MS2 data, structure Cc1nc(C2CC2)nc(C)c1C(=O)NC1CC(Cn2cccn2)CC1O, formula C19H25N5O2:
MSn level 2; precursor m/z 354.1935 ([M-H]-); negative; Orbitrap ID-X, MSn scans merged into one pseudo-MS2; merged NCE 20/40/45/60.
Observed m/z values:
mz_values = [40.0191, 41.9981, 66.0348, 67.0297, 147.0929, 354.1933];
intensity_values = [3, 20, 42, 17, 100, 50];
